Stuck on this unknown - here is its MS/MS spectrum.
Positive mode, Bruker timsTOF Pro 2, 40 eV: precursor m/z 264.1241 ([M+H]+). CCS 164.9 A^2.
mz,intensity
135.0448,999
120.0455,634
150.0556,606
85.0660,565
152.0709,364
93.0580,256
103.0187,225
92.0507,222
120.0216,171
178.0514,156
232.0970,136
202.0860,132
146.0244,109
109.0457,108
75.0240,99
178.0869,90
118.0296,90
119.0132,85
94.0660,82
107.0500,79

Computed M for [M+H]+: 264.1241 - 1.0073 = 263.1168
For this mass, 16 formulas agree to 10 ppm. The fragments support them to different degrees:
C7H17N7O2S +1.4 ppm, 76%
C14H17NO4 +4.0 ppm, 98%
C12H14FN5O -5.4 ppm, 94%
C8H18N5O3P +8.0 ppm, 43%
C7H14FN7O3 +9.9 ppm, 77%
m/z 120.0216 fits C14H17NO4 (as C7H4O2+) and rules out C12H14FN5O.
Result: C14H17NO4 explains the most MS/MS signal at +4.0 ppm, RDBE 7.
Subformula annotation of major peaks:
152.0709 C8H10NO2+, loss of C6H8O2
150.0556 C8H8NO2+, loss of C6H10O2
135.0448 C8H7O2+, loss of C6H11NO2
120.0455 C7H6NO+, loss of C7H12O3
120.0216 C7H4O2+, loss of C7H14NO2
103.0187 C7H3O+, loss of C7H15NO3
93.0580 C6H7N+, loss of C8H11O4
92.0507 C6H6N+, loss of C8H12O4
85.0660 C5H9O+, loss of C9H9NO3
Portions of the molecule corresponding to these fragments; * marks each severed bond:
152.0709 *Nc1cccc(C(=O)OC)c1
150.0556 *Nc1cccc(C(=O)OC)c1
135.0448 *c1cccc(C(=O)OC)c1
120.0216 *OC(=O)c1cccc(*)c1
Our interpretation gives methyl 3-(oxane-4-amido)benzoate (C14H17NO4): COC(=O)c1cccc(NC(=O)C2CCOCC2)c1
